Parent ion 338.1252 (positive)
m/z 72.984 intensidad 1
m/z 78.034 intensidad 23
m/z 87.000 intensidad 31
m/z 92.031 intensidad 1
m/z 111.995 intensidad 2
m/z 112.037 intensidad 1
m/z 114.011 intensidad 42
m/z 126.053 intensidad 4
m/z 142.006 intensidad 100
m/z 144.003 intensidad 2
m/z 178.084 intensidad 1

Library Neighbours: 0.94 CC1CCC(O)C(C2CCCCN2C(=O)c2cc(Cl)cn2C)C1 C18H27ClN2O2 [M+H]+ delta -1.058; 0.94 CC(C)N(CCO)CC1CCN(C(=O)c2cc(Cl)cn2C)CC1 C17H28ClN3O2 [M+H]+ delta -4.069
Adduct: [M+H]+
Formula: C14H19ClF3N3O
Fragments: 142.006 C6H5ClNO+, 126.053 C4H7F3N+, 114.011 C5H5ClN+, 78.034 C5H4N+
Smiles: Cn1cc(Cl)cc1C(=O)NCC1CCCN(CC(F)(F)F)C1
Instrument: Bruker timsTOF Pro 2
Collision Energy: 60 eV
Ccs: 171.6
